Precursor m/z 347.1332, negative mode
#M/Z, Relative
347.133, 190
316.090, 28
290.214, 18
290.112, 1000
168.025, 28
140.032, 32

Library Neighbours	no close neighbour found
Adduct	[M-H]-
Candidate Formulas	C17H18F2N4O2 (+2.0 ppm), C9H25FN6O3S2 (-2.5 ppm), C17H21FN4OS (-4.4 ppm), C23H16N4 (+8.6 ppm); 73 CHNOPSFCl formulas within 10 ppm
Formula	C17H18F2N4O2
Fragments	290.112 C15H14F2N3O-, 140.032 C7H4F2N-
Groups	amide, benzene ring, pyridine, aryl fluoride
Smiles	CNC(=O)C(NC(=O)c1ccc(N(C)C)nc1)c1ccc(F)c(F)c1
Instrument	Bruker timsTOF Pro 2
Collision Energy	20 eV
Ccs	187.1
